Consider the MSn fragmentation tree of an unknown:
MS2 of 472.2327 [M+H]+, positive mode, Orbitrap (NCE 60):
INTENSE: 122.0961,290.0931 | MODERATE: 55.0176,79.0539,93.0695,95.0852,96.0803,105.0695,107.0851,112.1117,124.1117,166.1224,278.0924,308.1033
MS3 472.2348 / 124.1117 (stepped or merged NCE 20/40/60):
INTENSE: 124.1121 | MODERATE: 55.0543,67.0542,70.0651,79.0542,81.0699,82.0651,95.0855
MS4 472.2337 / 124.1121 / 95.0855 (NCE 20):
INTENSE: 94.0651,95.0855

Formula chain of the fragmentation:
C27H30N5O3+, minus C19H16N4O3 gives C8H14N+, minus CH3N gives C7H11+
{"formula": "C27H29N5O3", "smiles": "C=CC(=O)N1CCC(C2CCNc3c(C(N)=O)c(-c4ccc(Oc5ccccc5)cc4)nn32)CC1", "name": "Zanubrutinib"}
